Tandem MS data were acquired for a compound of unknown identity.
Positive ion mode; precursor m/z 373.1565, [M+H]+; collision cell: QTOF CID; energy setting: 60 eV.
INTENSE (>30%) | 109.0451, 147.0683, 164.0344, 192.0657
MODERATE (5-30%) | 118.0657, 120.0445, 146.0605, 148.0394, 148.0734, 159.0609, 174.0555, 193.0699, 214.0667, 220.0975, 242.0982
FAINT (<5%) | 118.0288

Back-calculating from [M+H]+, 373.1565 - 1.0073 yields a neutral mass of 372.1492 Da.
Filtering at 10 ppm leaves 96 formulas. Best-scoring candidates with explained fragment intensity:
C13H21FN8O2S 0.0 ppm, 93%
C17H22F2N2O5 -1.2 ppm, 93%
C14H25N6O2PS -1.4 ppm, 90%
C20H21FN2O4 +1.8 ppm, 98%
C12H20N8O6 -3.6 ppm, 90%
Most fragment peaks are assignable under C20H21FN2O4, so it is kept (+1.8 ppm, RDBE 11).
Major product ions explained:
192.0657 C10H10NO3+, loss of C10H12FNO
147.0683 C9H9NO+, loss of C11H13FNO3
146.0605 C9H8NO+, loss of C11H14FNO3
118.0657 C8H8N+, loss of C12H14FNO4
109.0451 C7H6F+, loss of C13H16N2O4; fluorobenzyl
Bond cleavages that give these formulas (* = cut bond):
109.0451 *Cc1ccc(F)cc1
Our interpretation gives ethyl 4-({[(4-fluorophenyl)methyl]carbamoyl}methyl)-3,4-dihydro-2H-1,4-benzoxazine-6-carboxylate (C20H21FN2O4): CCOC(=O)c1ccc2c(c1)N(CC(=O)NCc1ccc(F)cc1)CCO2
